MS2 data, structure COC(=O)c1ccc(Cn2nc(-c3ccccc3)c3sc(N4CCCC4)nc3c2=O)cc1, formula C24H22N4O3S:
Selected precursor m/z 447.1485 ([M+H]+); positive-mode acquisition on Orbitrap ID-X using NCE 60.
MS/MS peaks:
Ion m/z;I(rel);Annotation
298.0905;3;
297.0825;9;
270.0584;3;
243.0474;2;
149.0603;98;C9H9O2+
121.0651;100;C8H9O+
91.0544;3;C7H7+
